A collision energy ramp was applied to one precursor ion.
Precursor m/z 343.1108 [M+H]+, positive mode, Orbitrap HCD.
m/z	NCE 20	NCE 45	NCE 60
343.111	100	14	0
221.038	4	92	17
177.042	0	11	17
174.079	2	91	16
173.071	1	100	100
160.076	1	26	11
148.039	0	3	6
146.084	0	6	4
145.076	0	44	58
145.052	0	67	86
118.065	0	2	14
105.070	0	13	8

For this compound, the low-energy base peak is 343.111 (C18H19N2O3S+) and the high-energy base peak is 173.071 (C10H9N2O+).
1. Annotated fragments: 221.038 C10H9N2O2S+, 174.079 C10H10N2O+, 173.071 C10H9N2O+, 160.076 C10H10NO+, 145.076 C9H9N2+, 145.052 C9H7NO+, 118.065 C8H8N+, 105.070 C8H9+
2. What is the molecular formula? C18H18N2O3S
3. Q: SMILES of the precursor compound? Cc1cccc(CS(=O)(=O)NCc2ccc(-c3ccco3)nc2)c1
